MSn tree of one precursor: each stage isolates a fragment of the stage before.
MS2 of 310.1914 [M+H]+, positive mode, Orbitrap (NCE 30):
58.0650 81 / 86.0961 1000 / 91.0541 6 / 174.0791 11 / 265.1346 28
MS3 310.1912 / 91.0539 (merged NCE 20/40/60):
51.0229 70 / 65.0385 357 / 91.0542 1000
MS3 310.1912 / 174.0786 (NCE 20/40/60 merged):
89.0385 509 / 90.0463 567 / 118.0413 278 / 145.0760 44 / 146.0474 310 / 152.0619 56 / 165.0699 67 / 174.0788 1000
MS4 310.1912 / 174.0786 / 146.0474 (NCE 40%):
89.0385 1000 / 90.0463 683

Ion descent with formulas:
C19H24N3O+, minus C12H17N3O gives C7H7+
C19H24N3O+, minus C9H14N gives C10H10N2O+, minus C2H4 gives C8H6N2O+
Neutral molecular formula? C19H23N3O
What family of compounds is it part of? Organoheterocyclic compounds > Benzopyrazoles > Indazoles
Proper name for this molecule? Benzydamine
Structure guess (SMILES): CN(C)CCCOc1nn(Cc2ccccc2)c2ccccc12
